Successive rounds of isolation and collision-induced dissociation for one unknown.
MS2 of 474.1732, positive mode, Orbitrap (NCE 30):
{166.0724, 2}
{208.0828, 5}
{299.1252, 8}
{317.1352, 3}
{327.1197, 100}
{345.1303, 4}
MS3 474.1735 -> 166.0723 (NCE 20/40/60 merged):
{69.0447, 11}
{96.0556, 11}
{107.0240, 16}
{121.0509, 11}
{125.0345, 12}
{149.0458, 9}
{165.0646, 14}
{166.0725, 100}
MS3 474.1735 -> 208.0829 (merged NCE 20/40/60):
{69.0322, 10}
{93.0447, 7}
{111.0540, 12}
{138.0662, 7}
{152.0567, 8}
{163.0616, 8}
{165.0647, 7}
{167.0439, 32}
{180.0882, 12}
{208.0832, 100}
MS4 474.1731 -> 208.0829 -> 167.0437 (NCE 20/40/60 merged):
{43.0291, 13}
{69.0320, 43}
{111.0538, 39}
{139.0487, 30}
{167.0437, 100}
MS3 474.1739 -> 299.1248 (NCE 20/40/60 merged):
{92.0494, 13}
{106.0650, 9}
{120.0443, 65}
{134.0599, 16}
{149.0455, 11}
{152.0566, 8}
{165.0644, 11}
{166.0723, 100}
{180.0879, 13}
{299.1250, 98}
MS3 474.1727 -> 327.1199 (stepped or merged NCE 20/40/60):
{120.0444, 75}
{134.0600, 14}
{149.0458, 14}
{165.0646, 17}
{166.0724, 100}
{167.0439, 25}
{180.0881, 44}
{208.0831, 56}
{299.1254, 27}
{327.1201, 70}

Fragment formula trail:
C20H24N7O7+ -(C14H16N2O6)-> C6H8N5O+
C20H24N7O7+ -(C12H14N2O5)-> C8H10N5O2+ -(C3H5)-> C5H5N5O2+
C20H24N7O7+ -(C6H9NO5)-> C14H15N6O2+
C20H24N7O7+ -(C5H9NO4)-> C15H15N6O3+
ADDUCT	[M+H]+
FORMULA	C20H23N7O7
CLASS	Organoheterocyclic compounds > Pteridines and derivatives > Pterins and derivatives
NP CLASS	Alkaloids; Pseudoalkaloids
NAME	Calcium levofolinate
SMILES	Nc1nc(=O)c2c([nH]1)NCC(CNc1ccc(C(=O)NC(CCC(=O)O)C(=O)O)cc1)N2C=O
